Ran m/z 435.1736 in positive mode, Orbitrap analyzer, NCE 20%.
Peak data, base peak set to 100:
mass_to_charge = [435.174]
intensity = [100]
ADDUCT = [M+H]+
CANDIDATE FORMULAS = C17H22N8O6 (+0.2 ppm), C23H20F2N6O (-0.8 ppm), C14H28F2N4O7S (+3.8 ppm); 98 CHNOPSFCl formulas within 5 ppm
FORMULA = C23H20F2N6O
